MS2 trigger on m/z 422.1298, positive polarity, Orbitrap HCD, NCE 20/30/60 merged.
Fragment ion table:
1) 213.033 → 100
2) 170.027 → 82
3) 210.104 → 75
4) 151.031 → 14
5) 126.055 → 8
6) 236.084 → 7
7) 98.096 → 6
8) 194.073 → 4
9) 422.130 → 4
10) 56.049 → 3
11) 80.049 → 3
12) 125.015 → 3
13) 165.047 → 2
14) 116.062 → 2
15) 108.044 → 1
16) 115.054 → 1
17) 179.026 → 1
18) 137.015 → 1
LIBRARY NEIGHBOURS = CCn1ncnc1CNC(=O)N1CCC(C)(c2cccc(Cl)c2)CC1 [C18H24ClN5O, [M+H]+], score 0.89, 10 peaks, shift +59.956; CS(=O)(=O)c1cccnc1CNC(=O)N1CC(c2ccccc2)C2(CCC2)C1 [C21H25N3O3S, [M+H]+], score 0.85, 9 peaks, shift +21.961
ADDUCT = [M+H]+
FORMULA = C20H24ClN3O3S
PRECURSOR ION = C20H25ClN3O3S+
GROUPS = sulfone, urea, benzene ring, pyridine, piperidine, aryl chloride
SMILES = C1CC(C)(c2ccc(Cl)cc2)CCN1C(=O)NCc1ncccc1S(C)(=O)=O
